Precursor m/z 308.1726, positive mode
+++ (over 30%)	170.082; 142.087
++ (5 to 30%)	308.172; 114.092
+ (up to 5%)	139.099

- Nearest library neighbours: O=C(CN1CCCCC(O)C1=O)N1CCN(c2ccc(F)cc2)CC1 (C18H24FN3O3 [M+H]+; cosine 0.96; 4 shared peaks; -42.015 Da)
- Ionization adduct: [M+H]+
- Which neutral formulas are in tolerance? C14H21N5O3 (+2.9 ppm), C14H29NO2S2 (+4.4 ppm), C11H22F5N3O (-9.7 ppm); 15 CHNOPSFCl formulas within 10 ppm
- What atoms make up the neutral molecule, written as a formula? C14H21N5O3
- Ring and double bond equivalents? 7
- Best-matching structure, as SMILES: Cc1nc2n(n1)CCN(C(=O)CN1CCCCC(O)C1=O)C2
- Instrument: Bruker timsTOF Pro 2
- Energy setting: 20 eV
- CCS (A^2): 163.8
